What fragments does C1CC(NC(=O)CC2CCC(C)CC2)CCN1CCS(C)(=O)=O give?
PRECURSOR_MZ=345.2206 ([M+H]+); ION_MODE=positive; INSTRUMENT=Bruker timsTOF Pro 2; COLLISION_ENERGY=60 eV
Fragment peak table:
over 30% at m/z 83.074	93.070	96.081	110.097	111.105	136.043.
5 to 30% at m/z 69.071	77.039	78.985	79.055	82.065	91.055	95.086	107.016	111.116	190.090.
